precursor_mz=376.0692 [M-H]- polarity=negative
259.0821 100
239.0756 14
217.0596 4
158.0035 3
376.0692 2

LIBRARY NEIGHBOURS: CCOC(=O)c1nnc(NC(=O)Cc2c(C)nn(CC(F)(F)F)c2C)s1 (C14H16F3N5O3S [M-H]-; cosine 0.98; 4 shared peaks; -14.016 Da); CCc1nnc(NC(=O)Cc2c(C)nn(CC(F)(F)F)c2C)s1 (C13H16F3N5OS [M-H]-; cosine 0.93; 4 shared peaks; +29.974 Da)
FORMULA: C13H14F3N5O3S
FRAGMENTS: 217.0596 C9H8F3N2O-
SMILES: COC(=O)c1nsc(NC(=O)Cc2c(C)nn(CC(F)(F)F)c2C)n1
INSTRUMENT: Bruker timsTOF Pro 2
COLLISION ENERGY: 40 eV
CCS: 188.7
